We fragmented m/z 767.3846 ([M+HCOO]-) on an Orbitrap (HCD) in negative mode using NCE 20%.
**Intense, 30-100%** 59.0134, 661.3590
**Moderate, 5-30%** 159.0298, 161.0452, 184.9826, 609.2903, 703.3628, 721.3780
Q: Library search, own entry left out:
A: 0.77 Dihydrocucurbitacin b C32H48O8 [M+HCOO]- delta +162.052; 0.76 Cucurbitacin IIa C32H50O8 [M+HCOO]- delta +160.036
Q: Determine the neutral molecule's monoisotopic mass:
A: 722.3877
Q: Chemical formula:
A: C38H58O13
Q: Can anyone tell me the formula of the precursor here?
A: C39H59O15-
Q: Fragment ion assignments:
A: 721.3780 C38H57O13-; 661.3590 C36H53O11-; 161.0452 C6H9O5-; 159.0298 C6H7O5-; 59.0134 C2H3O2-
Q: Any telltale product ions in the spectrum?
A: 59.0134 = acetate or sugar cross-ring ion
Q: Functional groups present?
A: ester, ketone, alcohol, glycoside, steroid-type tetracycle
Q: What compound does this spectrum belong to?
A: Arvenin II
Q: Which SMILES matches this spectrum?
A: CC(=O)OC(C)(C)CCC(=O)C(C)(O)C1C(O)CC2(C)C3CC=C4C(CC(OC5OC(CO)C(O)C(O)C5O)C(=O)C4(C)C)C3(C)C(=O)CC12C
